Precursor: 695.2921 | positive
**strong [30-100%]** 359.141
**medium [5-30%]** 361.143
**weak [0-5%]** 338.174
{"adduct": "[2M+Na]+", "formula": "C17H24N2O3S", "instrument": "Bruker timsTOF Pro 2", "collision_energy": "40 eV", "ccs": "260.8"}
